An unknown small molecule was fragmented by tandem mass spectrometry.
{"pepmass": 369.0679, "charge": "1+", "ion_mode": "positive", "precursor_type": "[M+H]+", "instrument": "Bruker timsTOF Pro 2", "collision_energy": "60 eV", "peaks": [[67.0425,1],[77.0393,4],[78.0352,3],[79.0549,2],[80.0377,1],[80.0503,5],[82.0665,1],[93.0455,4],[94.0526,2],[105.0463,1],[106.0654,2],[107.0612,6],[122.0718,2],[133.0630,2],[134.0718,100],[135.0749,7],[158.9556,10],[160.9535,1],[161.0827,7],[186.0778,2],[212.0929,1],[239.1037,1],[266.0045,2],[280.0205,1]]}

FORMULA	C13H17BrN6O2
SMILES	COCc1nc2n(n1)CC(NC(=O)Cn1cc(Br)cn1)CC2
NAME	2-(4-bromo-1H-pyrazol-1-yl)-N-[2-(methoxymethyl)-5H,6H,7H,8H-[1,2,4]triazolo[1,5-a]pyridin-6-yl]acetamide
